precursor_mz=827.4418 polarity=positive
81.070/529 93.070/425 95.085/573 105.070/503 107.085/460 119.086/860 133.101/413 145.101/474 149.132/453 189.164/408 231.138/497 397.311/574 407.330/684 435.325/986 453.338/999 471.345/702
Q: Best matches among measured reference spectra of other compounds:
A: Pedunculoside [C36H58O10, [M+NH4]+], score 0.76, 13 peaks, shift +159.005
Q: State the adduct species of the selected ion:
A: [M+H]+
Q: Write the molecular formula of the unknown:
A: C42H66O16
Q: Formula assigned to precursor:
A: C42H67O16+
Q: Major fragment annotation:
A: 453.338 C30H45O3+; 435.325 C30H43O2+; 119.086 C9H11+
Q: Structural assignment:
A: CC1(C)CCC2(C(=O)OC3OC(CO)C(O)C(O)C3O)CCC3(C)C(=CCC4C5(C)CCC(OC6OC(C(=O)O)C(O)C(O)C6O)C(CO)(CO)C5CCC43C)C2C1
Q: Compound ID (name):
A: Hexopyranose, 1-O-[(3beta,5xi,9xi)-3-(hexopyranuronosyloxy)-23,24-dihydroxy-28-oxoolean-12-en-28-yl]-
Q: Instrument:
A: Orbitrap ID-X
Q: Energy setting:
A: stepped or merged NCE 15/20/60
